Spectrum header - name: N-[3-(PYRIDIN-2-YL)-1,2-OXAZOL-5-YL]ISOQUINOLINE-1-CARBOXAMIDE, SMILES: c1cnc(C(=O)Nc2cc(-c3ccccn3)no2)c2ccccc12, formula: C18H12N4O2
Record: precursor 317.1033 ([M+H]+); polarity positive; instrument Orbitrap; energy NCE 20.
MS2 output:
strong (>30%): 145.040 146.060 173.071 174.055 317.103
medium (5-30%): 121.040 199.050 300.077
weak (<5%): 96.044 119.060 163.050
